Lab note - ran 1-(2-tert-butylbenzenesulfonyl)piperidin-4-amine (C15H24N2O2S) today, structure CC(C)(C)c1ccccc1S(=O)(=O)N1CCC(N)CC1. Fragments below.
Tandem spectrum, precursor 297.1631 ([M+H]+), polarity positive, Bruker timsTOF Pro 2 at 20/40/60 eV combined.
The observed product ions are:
```
65.039 (2) = C5H5+
82.065 (7) = C5H8N+
91.055 (100)
105.070 (9)
197.063 (5) = C10H13O2S+
226.090 (14) = C11H16NO2S+
280.137 (33) = C15H22NO2S+
282.135 (2)
297.164 (24) = C15H25N2O2S+
```
